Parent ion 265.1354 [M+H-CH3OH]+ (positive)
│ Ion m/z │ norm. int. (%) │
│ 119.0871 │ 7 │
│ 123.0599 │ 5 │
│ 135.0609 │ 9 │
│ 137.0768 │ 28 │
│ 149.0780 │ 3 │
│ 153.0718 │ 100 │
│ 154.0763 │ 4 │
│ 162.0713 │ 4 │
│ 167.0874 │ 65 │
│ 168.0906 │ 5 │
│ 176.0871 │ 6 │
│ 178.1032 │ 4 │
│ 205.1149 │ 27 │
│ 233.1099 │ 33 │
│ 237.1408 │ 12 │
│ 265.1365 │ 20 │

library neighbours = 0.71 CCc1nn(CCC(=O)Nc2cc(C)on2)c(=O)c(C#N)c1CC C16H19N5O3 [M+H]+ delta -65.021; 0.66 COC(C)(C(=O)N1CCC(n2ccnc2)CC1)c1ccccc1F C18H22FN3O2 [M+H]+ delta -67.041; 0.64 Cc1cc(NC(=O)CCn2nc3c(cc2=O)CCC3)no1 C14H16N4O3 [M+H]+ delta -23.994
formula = C15H21FN2O3
fragments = 233.1099 C13H14FN2O+; 205.1149 C12H14FN2+; 153.0718 C9H10FO+
name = 4-(2,2-dimethoxyethyl)-3-(4-fluoro-2-methylphenyl)piperazin-2-one
smiles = COC(CN1CCNC(=O)C1c1ccc(F)cc1C)OC
instrument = Bruker timsTOF Pro 2
collision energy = 20 eV
ccs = 165.9
